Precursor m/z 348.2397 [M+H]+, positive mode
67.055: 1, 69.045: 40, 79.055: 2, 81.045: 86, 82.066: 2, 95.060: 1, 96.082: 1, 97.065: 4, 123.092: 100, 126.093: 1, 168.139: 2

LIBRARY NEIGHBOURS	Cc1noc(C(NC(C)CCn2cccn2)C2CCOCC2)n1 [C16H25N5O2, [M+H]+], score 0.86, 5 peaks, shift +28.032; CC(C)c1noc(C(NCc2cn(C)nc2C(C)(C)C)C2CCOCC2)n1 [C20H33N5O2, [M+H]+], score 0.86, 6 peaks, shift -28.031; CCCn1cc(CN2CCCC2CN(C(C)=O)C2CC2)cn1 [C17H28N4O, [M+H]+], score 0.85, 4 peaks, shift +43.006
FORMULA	C18H29N5O2
GROUPS	secondary amine; pyrazole
SMILES	CC(CCn1cccn1)NC(c1nc(C(C)C)no1)C1CCOCC1
INSTRUMENT	Bruker timsTOF Pro 2
COLLISION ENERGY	60 eV
CCS	184.7
